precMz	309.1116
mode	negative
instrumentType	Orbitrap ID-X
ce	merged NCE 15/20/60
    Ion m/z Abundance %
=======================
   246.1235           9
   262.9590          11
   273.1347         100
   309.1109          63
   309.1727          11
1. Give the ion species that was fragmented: [M-H]-
2. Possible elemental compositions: C14H27ClOS2 (-1.0 ppm), C12H23FN2O2S2 (+1.2 ppm), C8H19F4N4O2P (+2.3 ppm), C14H19ClN4O2 (-2.5 ppm); 25 CHNOPSFCl formulas within 5 ppm
3. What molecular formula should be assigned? C14H19ClN4O2
4. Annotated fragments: 273.1347 C14H17N4O2-; 246.1235 C13H16N3O2-
5. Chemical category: Benzenoids > Benzene and substituted derivatives > Benzoic acids and derivatives
6. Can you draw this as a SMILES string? NC(=O)C(CCCN=C(N)CCl)NC(=O)c1ccccc1
7. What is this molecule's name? Cl-amidine
